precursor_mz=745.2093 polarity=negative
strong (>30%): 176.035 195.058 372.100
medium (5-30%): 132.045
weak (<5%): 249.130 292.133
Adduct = [2M-H]-
Formula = C20H20ClNO4
Fragments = 372.100 C20H19ClNO4-, 292.133 C19H18NO2-, 195.058 C11H12ClO-, 176.035 C9H6NO3-, 132.045 C8H6NO-
Rdbe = 11
Smiles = O=C(O)c1cccc(CNC(=O)C2(c3cccc(Cl)c3)CCOCC2)c1
Instrument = Bruker timsTOF Pro 2
Collision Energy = 60 eV
Ccs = 267.0
